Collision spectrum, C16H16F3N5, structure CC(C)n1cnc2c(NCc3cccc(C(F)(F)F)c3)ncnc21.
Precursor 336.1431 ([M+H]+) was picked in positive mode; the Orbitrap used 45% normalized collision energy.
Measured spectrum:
159.0416   100% C8H6F3+,
274.0902   6% C13H10F2N5+,
294.0965   25% C13H11F3N5+,
336.1431   3% C16H17F3N5+
